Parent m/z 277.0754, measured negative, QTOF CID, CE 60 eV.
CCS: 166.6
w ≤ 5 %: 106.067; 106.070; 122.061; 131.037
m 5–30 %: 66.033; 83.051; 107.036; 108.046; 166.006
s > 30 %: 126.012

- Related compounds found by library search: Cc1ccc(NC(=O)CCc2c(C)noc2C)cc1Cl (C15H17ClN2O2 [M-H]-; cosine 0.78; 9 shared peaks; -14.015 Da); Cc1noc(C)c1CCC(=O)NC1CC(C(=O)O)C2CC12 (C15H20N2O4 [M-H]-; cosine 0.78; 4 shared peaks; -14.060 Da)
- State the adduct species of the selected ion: [M-H]-
- Molecular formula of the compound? C14H15ClN2O2
- Assign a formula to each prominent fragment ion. 166.006 C8H5ClNO-, 126.012 C6H5ClN-, 108.046 C6H6NO-, 66.033 C4H4N-
- Total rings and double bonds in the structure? 8
- Predicted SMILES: Cc1noc(C)c1CCC(=O)Nc1ccc(Cl)cc1
